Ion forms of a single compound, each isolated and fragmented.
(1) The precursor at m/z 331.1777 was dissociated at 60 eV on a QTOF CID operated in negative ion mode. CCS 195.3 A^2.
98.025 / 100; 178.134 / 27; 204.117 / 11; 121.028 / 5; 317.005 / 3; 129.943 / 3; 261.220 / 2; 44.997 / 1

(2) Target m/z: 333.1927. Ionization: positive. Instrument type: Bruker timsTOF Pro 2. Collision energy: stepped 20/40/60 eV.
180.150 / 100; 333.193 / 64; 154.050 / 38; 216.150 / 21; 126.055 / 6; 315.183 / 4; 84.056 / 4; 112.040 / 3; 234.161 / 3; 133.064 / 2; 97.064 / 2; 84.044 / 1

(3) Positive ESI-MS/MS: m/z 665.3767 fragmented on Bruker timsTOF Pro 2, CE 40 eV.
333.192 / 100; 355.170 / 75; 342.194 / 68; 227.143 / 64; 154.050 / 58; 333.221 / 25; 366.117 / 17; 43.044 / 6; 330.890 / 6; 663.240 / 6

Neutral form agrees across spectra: 332.1850 from 331.1777 as [M-H]-; 332.1854 from 333.1927 as [M+H]+; 332.1847 from 665.3767 as [2M+H]+.
1. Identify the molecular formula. C17H24N4O3
2. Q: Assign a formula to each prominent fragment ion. from the [M+H]+ precursor, 315.183 C17H23N4O2+; 216.150 C13H18N3+; 180.150 C10H18N3+; 154.050 C7H8NO3+; 126.055 C6H8NO2+
3. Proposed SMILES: C(=O)(CCN1C(=O)CCC1=O)Nc1cc(CC2CCCCC2)n[nH]1
